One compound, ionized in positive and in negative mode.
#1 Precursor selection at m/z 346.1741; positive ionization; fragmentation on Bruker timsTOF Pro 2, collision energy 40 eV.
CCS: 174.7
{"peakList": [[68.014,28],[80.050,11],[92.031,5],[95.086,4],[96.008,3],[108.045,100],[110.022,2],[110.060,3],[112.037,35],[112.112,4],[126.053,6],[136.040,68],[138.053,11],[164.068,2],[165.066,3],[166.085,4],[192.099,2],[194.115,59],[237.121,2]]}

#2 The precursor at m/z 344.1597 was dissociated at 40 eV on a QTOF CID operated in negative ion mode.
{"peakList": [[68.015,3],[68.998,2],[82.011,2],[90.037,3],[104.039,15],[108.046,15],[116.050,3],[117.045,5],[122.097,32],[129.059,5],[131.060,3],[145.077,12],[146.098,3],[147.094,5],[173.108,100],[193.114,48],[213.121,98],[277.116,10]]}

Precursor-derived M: 345.1668 from 346.1741 as [M+H]+; 345.1670 from 344.1597 as [M-H]-.
Q: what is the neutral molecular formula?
C16H22F3N3O2
What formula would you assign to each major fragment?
from the [M-H]- precursor, 173.108 C11H13N2-; 145.077 C9H9N2-; 122.097 C8H12N-; 117.045 C7H5N2-; 108.046 C6H6NO-
Proposed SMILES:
O=C(NCCC1CCN(CC(F)(F)F)CC1)c1conc1C1CC1
Compound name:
3-cyclopropyl-N-{2-[1-(2,2,2-trifluoroethyl)piperidin-4-yl]ethyl}-1,2-oxazole-4-carboxamide
